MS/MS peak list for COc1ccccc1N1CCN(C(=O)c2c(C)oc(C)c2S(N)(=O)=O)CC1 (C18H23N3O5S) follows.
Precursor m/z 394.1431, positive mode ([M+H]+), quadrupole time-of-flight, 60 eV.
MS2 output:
tall, > 30 %: m/z 110.0603 [C6H8NO+], 120.0445 [C7H6NO+], 137.0237, 138.0313, 139.0392, 150.0918 [C9H12NO+], 202.0174 [C7H8NO4S+]
medium, 5–30 %: m/z 67.0178 [C4H3O+], 68.0495 [C4H6N+], 82.0651 [C5H8N+], 84.0444 [C4H6NO+], 97.0285, 110.0062, 118.0651 [C8H8N+], 121.0518 [C7H7NO+], 123.0443 [C7H7O2+], 138.0549 [C7H8NO2+], 165.9960 [C7H4NO2S+], 184.0065 [C7H6NO3S+], 193.1335 [C11H17N2O+]
Collision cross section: 191.3
